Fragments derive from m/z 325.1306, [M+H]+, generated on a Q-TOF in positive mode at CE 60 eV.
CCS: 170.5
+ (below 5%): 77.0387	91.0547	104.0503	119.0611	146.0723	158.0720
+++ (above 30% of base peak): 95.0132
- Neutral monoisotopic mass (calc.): 324.1222
- What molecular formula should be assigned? C17H16N4O3
- Identify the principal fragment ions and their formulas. 146.0723 C8H8N3+; 95.0132 C5H3O2+
- Structure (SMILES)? O=C(c1ccco1)N1CCOCC1c1ncnn1-c1ccccc1
